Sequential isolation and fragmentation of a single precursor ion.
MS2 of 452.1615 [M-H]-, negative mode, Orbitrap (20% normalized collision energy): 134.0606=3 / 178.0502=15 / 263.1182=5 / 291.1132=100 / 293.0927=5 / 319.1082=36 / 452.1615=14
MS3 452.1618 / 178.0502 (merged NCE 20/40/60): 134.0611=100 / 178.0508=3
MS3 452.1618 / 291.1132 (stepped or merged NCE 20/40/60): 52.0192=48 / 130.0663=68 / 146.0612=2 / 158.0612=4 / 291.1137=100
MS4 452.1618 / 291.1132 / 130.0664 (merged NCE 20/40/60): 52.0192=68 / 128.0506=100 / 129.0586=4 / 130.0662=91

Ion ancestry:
C27H22N3O4-, minus C9H7NO2 gives C18H15N2O2-, minus C9H7NO2 gives C9H8N-
{"formula": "C27H23N3O4", "smiles": "c1(C)ccccc1NC(=O)C1CCc2ccccc2N1C(=O)c1ccc2c(c1)C(=O)N(C)C2=O"}
